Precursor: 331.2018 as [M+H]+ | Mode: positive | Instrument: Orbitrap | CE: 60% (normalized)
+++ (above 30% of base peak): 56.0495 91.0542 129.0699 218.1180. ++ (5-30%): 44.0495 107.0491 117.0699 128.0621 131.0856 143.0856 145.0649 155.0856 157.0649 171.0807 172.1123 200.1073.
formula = C19H26N2O3
groups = carboxylic acid, amide, tertiary amine, benzene ring, pyrrolidine
smiles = CC(C(=O)NC1CCCC1)N1CC(C(=O)O)C(c2ccccc2)C1
